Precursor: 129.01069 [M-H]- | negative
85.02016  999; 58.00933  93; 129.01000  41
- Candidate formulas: C4H3FN2O2 (+0.9 ppm), C5H7O2P (-3.1 ppm), C6H7ClO (-4.4 ppm)
- Assigned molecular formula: C4H3FN2O2
- Major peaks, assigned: 85.02016 C3H2FN2-
- Which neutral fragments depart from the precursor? CO2 (carbon dioxide) to 85.02016
- Structure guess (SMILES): O=C(O)c1[nH]ncc1F
- Instrument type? Orbitrap ID-X
- CE: NCE 15%
